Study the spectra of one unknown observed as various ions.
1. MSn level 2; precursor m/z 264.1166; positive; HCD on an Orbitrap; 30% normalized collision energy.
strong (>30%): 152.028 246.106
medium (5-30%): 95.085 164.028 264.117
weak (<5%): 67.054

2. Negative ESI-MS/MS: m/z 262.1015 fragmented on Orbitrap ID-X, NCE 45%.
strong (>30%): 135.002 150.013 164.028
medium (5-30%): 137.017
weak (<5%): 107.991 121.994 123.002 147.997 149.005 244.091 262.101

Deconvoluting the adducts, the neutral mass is 263.1093 from 264.1166 as [M+H]+; 263.1088 from 262.1015 as [M-H]-.
{"formula": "C13H17N3OS", "fragments": "from the [M-H]- precursor, 164.028 C7H6N3S-, 150.013 C6H4N3S-, 137.017 C6H5N2S-, 135.002 C6H3N2S-", "smiles": "c12ncnc(NCC3(O)CCCCC3)c1ccs2"}
